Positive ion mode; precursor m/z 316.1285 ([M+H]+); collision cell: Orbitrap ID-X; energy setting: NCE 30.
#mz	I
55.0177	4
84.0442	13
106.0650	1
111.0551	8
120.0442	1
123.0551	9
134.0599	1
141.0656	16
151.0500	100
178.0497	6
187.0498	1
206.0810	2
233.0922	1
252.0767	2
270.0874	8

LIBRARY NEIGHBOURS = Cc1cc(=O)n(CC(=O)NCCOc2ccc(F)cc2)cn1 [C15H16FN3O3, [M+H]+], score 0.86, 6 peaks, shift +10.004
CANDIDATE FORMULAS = C12H21F3NO3P (+0.3 ppm), C14H19F2N3OS (-1.5 ppm), C16H17N3O4 (-2.2 ppm), C9H22FN5O2S2 (+4.2 ppm), C10H22ClN3O6 (+4.8 ppm); 20 CHNOPSFCl formulas within 5 ppm
FORMULA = C16H17N3O4
SMILES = n1(CC(=O)Nc2ccccc2C(=O)OCC)cnc(C)cc1=O
